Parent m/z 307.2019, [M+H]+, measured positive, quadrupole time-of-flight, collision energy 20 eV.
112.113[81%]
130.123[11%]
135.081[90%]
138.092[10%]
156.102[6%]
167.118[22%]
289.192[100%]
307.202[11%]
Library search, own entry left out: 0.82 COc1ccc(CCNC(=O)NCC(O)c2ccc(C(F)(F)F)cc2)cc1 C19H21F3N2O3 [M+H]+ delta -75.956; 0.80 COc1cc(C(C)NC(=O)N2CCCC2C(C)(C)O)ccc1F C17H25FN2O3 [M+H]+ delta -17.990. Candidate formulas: C17H26N2O3 (+0.9 ppm), C10H26N8OS (-1.3 ppm), C12H27ClN6O (+3.7 ppm), C16H31ClO3 (-5.1 ppm), C17H26F4 (-8.0 ppm); 14 CHNOPSFCl formulas within 10 ppm. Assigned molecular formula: C17H26N2O3. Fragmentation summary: 289.192 C17H25N2O2+; 167.118 C9H15N2O+; 156.102 C8H14NO2+; 138.092 C8H12NO+; 135.081 C9H11O+; 130.123 C7H16NO+; 112.113 C7H14N+. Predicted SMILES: COc1ccc(CNC(=O)N2CCCC2C(C)(C)O)cc1C.
